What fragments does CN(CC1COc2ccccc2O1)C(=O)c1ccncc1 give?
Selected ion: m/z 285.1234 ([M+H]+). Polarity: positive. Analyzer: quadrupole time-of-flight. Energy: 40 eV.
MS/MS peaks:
abundant, >30%: m/z 79.0422 [C5H5N+] 80.0499 [C5H6N+] 106.0293 [C6H4NO+] 108.0813 177.1026 [C10H13N2O+]
less abundant, 5-30%: m/z 78.0344 [C5H4N+] 93.0579 96.0448 [C5H6NO+] 135.0555 [C7H7N2O+] 137.0720 [C7H9N2O+] 149.1078 [C9H13N2+] 285.1234 [C16H17N2O3+]
low abundance, <5%: m/z 70.0657 [C4H8N+] 91.0546 [C7H7+] 94.0659 106.0652 120.0808 [C8H10N+] 121.0299 [C7H5O2+] 159.0923 [C10H11N2+] 161.0710 [C9H9N2O+]
CCS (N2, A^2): 162.9
